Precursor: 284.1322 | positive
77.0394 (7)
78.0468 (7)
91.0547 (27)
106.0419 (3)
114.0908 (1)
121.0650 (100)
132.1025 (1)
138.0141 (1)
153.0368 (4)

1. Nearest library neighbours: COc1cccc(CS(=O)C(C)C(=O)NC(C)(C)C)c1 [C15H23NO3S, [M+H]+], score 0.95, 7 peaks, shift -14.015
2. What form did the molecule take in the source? [M+H]+
3. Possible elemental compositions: C11H22FNO4S (-1.5 ppm), C14H21NO3S (+2.5 ppm), C11H20ClF2N3O (-4.8 ppm), C11H19F2NO5 (+6.3 ppm); 18 CHNOPSFCl formulas within 10 ppm
4. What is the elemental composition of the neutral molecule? C14H21NO3S
5. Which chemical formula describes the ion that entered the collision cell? C14H22NO3S+
6. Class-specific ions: 91.0547 = benzyl/tropylium; 77.0394 = phenyl
7. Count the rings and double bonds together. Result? 5
8. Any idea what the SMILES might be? CCCNC(=O)C(C)S(=O)Cc1cccc(OC)c1
9. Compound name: 2-[(3-methoxyphenyl)methanesulfinyl]-N-propylpropanamide
10. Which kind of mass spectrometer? Bruker timsTOF Pro 2
11. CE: 20/40/60 eV combined
12. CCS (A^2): 235.4
